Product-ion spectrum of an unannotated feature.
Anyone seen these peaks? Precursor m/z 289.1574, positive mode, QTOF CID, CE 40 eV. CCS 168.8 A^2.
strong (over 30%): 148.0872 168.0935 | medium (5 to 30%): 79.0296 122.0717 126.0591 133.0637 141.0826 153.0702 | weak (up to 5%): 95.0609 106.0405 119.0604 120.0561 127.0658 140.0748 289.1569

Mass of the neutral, [M+H]+ basis: 289.1574 - 1.0073 = 288.1501 Da
Got 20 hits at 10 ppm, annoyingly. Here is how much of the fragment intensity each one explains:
C14H17FN6 +0.9 ppm, 98%
C11H18F2N6O -3.1 ppm, 98%
C13H22ClFN4 -5.5 ppm, 42%
C9H20N8OS +7.1 ppm, 65%
C7H22FN6O3P +9.1 ppm, 70%
Candidate C14H17FN6 preferred (+0.9 ppm, RDBE 9); candidates such as C11H18F2N6O achieve the same coverage only with more heteroatom kinds.
Peak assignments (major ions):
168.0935 C8H11FN3+, loss of C6H7N3
148.0872 C8H10N3+, loss of C6H8FN3
127.0658 C6H8FN2+, loss of C8H10N4
126.0591 C6H7FN2+, loss of C8H11N4
122.0717 C6H8N3+, loss of C8H10FN3
120.0561 C6H6N3+, loss of C8H12FN3
106.0405 C5H4N3+, loss of C9H14FN3
79.0296 C4H3N2+, loss of C10H15FN4
Matched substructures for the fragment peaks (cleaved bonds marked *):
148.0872 *CCN(CC*)c1cnccn1
127.0658 *c1ncnc(CC)c1F
126.0591 *c1ncnc(CC)c1F
79.0296 *c1cnccn1
Hit: 4-ethyl-5-fluoro-6-[4-(pyrazin-2-yl)piperazin-1-yl]pyrimidine, C14H17FN6, CCc1ncnc(N2CCN(c3cnccn3)CC2)c1F
